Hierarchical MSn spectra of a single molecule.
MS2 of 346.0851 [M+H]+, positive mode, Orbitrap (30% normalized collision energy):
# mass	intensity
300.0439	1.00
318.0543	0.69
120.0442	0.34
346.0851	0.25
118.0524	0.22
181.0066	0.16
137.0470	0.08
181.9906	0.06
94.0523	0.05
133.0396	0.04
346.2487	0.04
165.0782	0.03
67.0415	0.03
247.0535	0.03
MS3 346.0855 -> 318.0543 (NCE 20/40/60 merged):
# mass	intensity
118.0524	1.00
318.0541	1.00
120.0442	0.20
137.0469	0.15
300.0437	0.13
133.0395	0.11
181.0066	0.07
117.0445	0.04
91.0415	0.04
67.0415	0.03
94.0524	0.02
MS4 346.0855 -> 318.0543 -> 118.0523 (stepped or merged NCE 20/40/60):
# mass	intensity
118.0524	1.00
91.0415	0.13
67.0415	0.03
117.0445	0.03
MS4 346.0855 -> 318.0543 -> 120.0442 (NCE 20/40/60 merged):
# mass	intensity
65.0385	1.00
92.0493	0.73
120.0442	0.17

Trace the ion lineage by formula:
C16H16N3O4S+ -(C2H4)-> C14H12N3O4S+ -(C7H6NO4S)-> C7H6N2+
C16H16N3O4S+ -(C2H4)-> C14H12N3O4S+ -(C7H6N2O3S)-> C7H6NO+
Deduce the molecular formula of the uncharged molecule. C16H15N3O4S. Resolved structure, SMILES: c1cc(NS(=O)(=O)c2c[nH]c3ncccc23)ccc1C(=O)OCC.
